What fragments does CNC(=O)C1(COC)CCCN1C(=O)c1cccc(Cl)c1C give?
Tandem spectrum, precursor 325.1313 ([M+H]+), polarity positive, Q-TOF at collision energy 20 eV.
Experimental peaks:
strong (>30%): 153.011 266.095
medium (5-30%): 293.106 294.090
